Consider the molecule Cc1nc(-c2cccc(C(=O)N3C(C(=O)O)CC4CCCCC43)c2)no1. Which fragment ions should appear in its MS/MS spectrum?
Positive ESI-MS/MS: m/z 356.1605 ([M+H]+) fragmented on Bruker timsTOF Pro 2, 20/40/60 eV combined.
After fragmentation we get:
- +++ (over 30%): 187.0513 [C10H7N2O2+]
- ++ (5 to 30%): 310.1556 [C18H20N3O2+]; 356.1612 [C19H22N3O4+]; 117.0453 [C7H5N2+]; 124.1127 [C8H14N+]; 159.0560 [C9H7N2O+]; 90.0342 [C6H4N+]
